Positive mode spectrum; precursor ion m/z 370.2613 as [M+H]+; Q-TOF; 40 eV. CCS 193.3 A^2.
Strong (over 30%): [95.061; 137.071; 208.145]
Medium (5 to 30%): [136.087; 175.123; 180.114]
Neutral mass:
369.2529
What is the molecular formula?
C21H31N5O
What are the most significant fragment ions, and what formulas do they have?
208.145 C11H18N3O+, 180.114 C9H14N3O+, 137.071 C7H9N2O+, 136.087 C7H10N3+, 95.061 C5H7N2+
To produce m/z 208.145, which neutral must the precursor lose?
C10H14N2
Give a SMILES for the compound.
CC(CCN1CCN(c2ccccc2)CC1)NC(=O)CCc1cnn(C)c1
Annotated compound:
3-(1-methyl-1H-pyrazol-4-yl)-N-[4-(4-phenylpiperazin-1-yl)butan-2-yl]propanamide
